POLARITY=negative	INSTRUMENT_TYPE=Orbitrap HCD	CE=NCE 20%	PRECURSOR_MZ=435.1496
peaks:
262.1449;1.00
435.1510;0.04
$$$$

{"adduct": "[M+Cl]-", "formula": "C22H25FN2O4", "smiles": "Cc1cccc(OCC(=O)NC2CCCC(OC(=O)Nc3ccc(F)cc3)C2)c1"}
